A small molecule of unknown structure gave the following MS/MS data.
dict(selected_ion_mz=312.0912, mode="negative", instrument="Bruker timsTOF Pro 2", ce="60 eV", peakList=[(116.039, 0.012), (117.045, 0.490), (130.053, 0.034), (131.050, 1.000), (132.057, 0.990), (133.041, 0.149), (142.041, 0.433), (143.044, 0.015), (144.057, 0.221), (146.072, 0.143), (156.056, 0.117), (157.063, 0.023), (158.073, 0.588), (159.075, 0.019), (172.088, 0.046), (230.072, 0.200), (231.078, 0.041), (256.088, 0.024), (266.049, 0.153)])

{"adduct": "[M-H]-", "neutral_mass": "313.0982", "precursor_ion": "C17H15ClN3O-", "fragments": "158.073 C9H8N3-, 142.041 C8H4N3-, 132.057 C7H6N3-, 131.050 C9H7O-, 117.045 C7H5N2-", "formula": "C17H16ClN3O", "rdbe": "11", "groups": "aniline nitrogen, benzene ring, morpholine, imidazole, aryl chloride", "smiles": "Clc1ccccc1C1CN(c2nc3ccccc3[nH]2)CCO1"}
